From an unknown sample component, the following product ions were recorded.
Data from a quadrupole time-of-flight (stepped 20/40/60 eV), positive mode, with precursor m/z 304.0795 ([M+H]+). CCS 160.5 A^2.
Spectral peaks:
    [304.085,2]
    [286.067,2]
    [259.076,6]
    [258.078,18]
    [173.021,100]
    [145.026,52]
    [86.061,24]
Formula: C13H12F3NO4
Smiles: O=C(O)C1COCCN1C(=O)c1cccc(C(F)(F)F)c1
